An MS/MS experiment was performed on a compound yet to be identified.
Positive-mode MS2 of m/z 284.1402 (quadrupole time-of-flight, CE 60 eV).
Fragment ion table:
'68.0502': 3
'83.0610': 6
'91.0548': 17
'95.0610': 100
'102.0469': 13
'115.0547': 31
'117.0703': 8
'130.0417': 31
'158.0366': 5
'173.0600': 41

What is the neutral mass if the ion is [M+H]+? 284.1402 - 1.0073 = 283.1329 Da.
Elemental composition C16H17N3O2 (+3.0 ppm, RDBE 10), picked from 20 formulas within 10 ppm.
Interpreting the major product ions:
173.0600 C11H9O2+, loss of C5H9N3
115.0547 C9H7+, loss of C7H11N3O2
102.0469 C8H6+, loss of C8H12N3O2
95.0610 C5H7N2+, loss of C11H11NO2
91.0548 C7H7+, loss of C9H11N3O2; benzyl/tropylium
Fragments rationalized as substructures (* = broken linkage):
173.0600 *C(=O)c1coc2ccc(CC)cc12
95.0610 *Cc1ccnn1C
Compound: CCc1ccc2occ(C(=O)NCc3ccnn3C)c2c1; Formula: C16H17N3O2
